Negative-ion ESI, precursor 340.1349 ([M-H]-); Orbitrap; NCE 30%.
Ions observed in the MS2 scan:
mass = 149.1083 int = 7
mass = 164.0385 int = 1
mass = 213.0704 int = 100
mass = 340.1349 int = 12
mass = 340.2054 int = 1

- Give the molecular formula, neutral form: C15H23N3O4S
- Deduced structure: Cn1cc(S(=O)(=O)N2CCCCC2C(=O)O)c(C2CCCC2)n1
